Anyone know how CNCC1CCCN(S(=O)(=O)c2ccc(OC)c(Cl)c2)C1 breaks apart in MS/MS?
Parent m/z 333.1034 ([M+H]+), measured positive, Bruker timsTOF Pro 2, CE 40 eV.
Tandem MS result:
# abundant
204.973 [C7H6ClO3S+] / 141.011 / 157.006
# less abundant
169.017 / 111.000 [C6H4Cl+] / 82.066 [C5H8N+] / 302.061 [C13H17ClNO3S+] / 96.081 [C6H10N+] / 125.987 [C6H3ClO+] / 248.015 [C9H11ClNO3S+] / 77.039 [C6H5+] / 97.089 [C6H11N+]
